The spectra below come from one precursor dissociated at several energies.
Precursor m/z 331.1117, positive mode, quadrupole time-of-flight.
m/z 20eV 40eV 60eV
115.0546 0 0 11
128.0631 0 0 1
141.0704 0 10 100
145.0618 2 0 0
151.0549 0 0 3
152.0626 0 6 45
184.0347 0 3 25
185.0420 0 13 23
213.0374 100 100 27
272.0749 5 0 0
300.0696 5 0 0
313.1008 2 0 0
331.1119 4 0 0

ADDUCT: [M+H]+
FRAGMENTS: 213.0374 C13H9OS+, 185.0420 C12H9S+, 184.0347 C12H8S+
FORMULA: C17H18N2O3S
SMILES: CNC(=O)C(O)CNC(=O)c1cc2c(s1)-c1ccccc1CC2
NAME: 2-hydroxy-N-methyl-3-({4H,5H-naphtho[1,2-b]thiophen-2-yl}formamido)propanamide
